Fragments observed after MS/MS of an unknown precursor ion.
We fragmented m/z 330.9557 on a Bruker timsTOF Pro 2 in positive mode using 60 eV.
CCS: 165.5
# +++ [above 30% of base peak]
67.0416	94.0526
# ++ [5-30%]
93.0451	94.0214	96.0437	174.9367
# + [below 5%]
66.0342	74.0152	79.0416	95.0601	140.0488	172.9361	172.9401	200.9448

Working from [M+H]+: M = 330.9557 - 1.0073 = 329.9484 Da.
The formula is C11H8BrFN2O2S (+3.1 ppm, RDBE 8).
Peak-by-peak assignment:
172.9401 C6H3BrF+, loss of C5H6N2O2S
94.0526 C5H6N2+, loss of C6H3BrFO2S
94.0214 C6H3F+, loss of C5H6BrN2O2S
93.0451 C5H5N2+, loss of C6H4BrFO2S
79.0416 C5H5N+, loss of C6H4BrFNO2S
Substructure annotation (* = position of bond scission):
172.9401 *c1ccc(F)c(Br)c1
94.0526 *Nc1ccncc1
94.0214 *c1ccc(F)c(*)c1
93.0451 *Nc1ccncc1
So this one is 3-bromo-4-fluoro-N-(pyridin-4-yl)benzene-1-sulfonamide, C11H8BrFN2O2S, with SMILES O=S(=O)(Nc1ccncc1)c1ccc(F)c(Br)c1.
